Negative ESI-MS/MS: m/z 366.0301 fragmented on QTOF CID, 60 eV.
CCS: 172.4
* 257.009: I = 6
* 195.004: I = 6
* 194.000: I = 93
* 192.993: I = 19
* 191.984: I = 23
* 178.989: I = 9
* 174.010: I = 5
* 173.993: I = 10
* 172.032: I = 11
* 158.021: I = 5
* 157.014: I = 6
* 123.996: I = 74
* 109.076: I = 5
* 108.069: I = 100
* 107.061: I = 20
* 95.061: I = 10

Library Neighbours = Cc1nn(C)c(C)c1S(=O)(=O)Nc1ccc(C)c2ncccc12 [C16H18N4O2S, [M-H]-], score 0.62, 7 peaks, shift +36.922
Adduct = [M-H]-
Neutral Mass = 367.0369
Candidate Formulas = C13H13ClF3N3O2S (+1.3 ppm), C12H18Cl2F3NO2S (-3.7 ppm), C18H10ClN3O4 (+3.8 ppm), C9H18FNO9S2 (-9.1 ppm), C12H15Cl2N3O6 (+9.8 ppm); 149 CHNOPSFCl formulas within 10 ppm
Formula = C13H13ClF3N3O2S
Rdbe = 7
Groups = aniline nitrogen; sulfonamide; benzene ring; pyrazole; trifluoromethyl; aryl chloride
Smiles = Cc1nn(C)c(C)c1S(=O)(=O)Nc1ccc(Cl)cc1C(F)(F)F
